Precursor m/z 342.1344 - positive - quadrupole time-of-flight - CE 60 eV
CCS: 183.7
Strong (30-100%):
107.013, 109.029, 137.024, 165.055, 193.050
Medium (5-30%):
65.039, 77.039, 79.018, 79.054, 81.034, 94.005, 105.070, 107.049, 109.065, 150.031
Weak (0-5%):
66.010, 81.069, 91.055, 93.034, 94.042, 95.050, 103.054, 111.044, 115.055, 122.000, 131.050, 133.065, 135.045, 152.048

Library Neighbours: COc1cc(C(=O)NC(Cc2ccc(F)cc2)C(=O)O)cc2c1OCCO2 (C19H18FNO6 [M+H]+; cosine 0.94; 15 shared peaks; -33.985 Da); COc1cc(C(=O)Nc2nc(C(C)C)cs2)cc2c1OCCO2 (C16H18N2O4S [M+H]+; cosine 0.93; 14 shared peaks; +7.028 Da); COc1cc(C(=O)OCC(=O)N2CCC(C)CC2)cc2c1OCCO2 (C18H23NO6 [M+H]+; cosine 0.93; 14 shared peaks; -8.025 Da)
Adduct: [M+H]+
Formula: C19H19NO5
Fragments: 165.055 C9H9O3+; 137.024 C7H5O3+; 107.013 C6H3O2+
Diagnostic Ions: 77.039 = phenyl
Groups: amide, methoxy, benzene ring
Smiles: COc1cc(C(=O)NCC2Cc3ccccc3O2)cc2c1OCCO2
